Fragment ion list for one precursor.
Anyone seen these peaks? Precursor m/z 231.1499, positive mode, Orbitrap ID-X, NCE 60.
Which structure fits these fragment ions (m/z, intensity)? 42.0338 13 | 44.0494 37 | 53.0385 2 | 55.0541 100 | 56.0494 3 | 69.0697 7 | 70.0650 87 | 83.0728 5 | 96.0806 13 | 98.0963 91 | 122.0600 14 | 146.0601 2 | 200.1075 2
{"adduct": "[M+H]+", "formula": "C14H18N2O", "smiles": "CN1CCC(c2c[nH]c3ccc(O)cc23)CC1"}
